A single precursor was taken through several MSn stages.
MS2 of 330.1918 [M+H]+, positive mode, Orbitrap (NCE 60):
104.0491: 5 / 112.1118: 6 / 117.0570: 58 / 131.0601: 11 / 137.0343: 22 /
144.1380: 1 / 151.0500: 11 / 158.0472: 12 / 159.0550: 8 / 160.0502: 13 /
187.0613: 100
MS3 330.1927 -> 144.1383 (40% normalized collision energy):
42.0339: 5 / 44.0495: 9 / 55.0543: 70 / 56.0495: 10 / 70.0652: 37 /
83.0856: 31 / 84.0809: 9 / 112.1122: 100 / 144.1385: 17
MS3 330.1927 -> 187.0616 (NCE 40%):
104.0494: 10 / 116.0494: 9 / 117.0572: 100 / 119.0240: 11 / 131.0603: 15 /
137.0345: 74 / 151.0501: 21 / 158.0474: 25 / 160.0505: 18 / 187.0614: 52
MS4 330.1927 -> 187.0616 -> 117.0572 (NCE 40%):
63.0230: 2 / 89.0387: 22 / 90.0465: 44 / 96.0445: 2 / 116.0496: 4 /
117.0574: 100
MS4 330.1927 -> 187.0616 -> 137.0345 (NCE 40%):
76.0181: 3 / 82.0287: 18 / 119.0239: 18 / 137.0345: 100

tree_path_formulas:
C17H24N5O2+ -(C9H6N4O)-> C8H18NO+
C17H24N5O2+ -(C8H17NO)-> C9H7N4O+ -(CN3O)-> C8H7N+
formula: C17H23N5O2
smiles: COCC1(C)CCN(C(=O)Nc2ccc(-n3cccn3)nc2)CC1
